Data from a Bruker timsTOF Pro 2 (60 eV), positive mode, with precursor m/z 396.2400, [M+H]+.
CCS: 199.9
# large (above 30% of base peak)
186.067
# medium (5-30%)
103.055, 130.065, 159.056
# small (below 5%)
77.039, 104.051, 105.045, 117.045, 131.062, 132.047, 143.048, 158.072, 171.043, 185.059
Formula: C22H29N5O2
Smiles: CC1CCCN(C(=O)C2CCN(C(=O)c3cn(C)nc3-c3ccncc3)CC2)C1
